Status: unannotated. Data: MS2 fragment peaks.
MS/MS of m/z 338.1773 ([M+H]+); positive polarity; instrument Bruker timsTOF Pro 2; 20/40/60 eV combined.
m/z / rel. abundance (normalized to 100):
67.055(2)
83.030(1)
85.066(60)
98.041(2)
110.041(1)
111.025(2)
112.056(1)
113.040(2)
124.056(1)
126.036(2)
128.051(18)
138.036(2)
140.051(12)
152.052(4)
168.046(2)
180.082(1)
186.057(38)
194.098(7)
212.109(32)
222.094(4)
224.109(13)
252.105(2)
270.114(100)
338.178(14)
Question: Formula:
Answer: C18H24FNO4
Question: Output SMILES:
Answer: O=C(COC1CCCC1)Nc1cc(F)ccc1OCC1CCCO1
Question: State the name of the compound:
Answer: 2-(cyclopentyloxy)-N-{5-fluoro-2-[(oxolan-2-yl)methoxy]phenyl}acetamide
